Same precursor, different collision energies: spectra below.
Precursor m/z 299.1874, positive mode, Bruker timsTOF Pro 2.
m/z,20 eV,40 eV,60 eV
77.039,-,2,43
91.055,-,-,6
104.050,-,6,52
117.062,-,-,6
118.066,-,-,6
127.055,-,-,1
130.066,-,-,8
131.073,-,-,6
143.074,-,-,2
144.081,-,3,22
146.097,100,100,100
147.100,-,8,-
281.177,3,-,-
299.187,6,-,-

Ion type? [M+H]+
Identify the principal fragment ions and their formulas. 146.097 C10H12N+; 144.081 C10H10N+; 104.050 C7H6N+; 77.039 C6H5+
From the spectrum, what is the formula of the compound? C17H22N4O
Candidate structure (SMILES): CC(C)n1ccc(NC(=O)C2CCCN2c2ccccc2)n1
